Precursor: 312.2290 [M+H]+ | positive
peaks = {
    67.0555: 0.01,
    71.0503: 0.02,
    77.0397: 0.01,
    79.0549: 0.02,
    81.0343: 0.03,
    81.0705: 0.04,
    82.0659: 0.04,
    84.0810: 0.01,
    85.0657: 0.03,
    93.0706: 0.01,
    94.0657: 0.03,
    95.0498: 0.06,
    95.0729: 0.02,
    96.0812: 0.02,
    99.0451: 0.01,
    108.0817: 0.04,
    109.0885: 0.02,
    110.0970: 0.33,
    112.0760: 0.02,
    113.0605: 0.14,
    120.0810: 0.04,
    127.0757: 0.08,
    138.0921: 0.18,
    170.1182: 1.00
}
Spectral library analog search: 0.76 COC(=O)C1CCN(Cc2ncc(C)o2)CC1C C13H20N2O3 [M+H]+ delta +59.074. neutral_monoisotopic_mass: 311.2209. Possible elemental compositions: C16H29N3O3 (+2.7 ppm), C16H32ClF2N (+8.3 ppm), C11H27F2N7O (-9.0 ppm); 11 CHNOPSFCl formulas within 10 ppm. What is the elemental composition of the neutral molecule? C16H29N3O3. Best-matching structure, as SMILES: CCN1CCN(C(=O)C(C)N2CCC(C(=O)OC)CC2)CC1. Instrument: Bruker timsTOF Pro 2. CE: 60 eV. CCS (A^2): 178.2.
